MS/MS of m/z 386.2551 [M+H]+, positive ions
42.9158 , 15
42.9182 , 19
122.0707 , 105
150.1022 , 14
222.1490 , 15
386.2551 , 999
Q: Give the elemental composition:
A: C21H31N5O2
Q: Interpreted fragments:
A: 122.0707 C6H8N3+
Q: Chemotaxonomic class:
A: Piperazines
Q: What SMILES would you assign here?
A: O=C1CC2(CCCC2)CC(=O)N1CCCCN1CCN(c2ncccn2)CC1
Q: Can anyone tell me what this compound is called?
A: buspirone
Q: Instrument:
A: Orbitrap ID-X
Q: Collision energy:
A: 20% (normalized)
